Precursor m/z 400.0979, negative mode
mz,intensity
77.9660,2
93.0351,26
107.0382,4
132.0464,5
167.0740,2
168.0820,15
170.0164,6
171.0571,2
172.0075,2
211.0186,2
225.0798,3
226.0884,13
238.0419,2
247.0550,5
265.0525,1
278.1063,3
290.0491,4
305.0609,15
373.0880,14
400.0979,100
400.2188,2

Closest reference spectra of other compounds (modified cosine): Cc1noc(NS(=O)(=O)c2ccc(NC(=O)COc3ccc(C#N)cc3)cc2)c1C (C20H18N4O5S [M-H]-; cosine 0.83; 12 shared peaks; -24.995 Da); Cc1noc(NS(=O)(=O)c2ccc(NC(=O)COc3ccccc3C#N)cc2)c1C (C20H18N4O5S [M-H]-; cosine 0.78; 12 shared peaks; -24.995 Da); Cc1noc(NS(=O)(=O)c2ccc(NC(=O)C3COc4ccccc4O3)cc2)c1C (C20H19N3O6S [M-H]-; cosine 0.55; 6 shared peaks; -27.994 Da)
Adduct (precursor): [M-H]-
Molecular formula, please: C19H19N3O5S
Which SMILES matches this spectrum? Cc1noc(NS(=O)(=O)c2ccc(NC(=O)COc3ccccc3)cc2)c1C
MS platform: Bruker timsTOF Pro 2
Collision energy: 20/40/60 eV combined
Collision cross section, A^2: 202.6
